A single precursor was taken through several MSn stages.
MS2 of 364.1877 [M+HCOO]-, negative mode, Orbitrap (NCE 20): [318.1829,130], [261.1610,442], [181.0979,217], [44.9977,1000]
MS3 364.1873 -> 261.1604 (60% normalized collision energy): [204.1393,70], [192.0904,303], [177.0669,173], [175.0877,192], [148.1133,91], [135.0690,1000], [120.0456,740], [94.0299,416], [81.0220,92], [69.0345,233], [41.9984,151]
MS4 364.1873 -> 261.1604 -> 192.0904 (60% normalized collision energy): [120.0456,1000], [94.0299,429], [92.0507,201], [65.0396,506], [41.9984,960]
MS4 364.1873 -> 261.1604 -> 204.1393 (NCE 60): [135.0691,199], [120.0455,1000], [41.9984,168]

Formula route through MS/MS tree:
C18H26N3O5- -(C3H5NO3)-> C15H21N2O2- -(C5H9)-> C10H12N2O2-
C18H26N3O5- -(C3H5NO3)-> C15H21N2O2- -(C2H3NO)-> C13H18NO-
{"formula": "C17H25N3O3", "name": "2-[N-(cyclobutylmethyl)-1-(5-ethyl-1-methyl-6-oxo-1,6-dihydropyridin-3-yl)formamido]-N-methylacetamide", "smiles": "CCc1cc(C(=O)N(CC(=O)NC)CC2CCC2)cn(C)c1=O"}
